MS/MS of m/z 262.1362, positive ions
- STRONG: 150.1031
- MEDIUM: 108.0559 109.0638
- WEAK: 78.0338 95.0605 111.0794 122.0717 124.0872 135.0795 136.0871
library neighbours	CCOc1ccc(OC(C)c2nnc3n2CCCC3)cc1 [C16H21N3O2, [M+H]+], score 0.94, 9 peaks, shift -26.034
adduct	[M+H]+
formula	C14H16FN3O
fragments	150.1031 C8H12N3+, 122.0717 C6H8N3+, 108.0559 C5H6N3+
smiles	CC(Oc1ccccc1F)c1nnc2n1CCCC2
instrument	Bruker timsTOF Pro 2
collision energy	60 eV
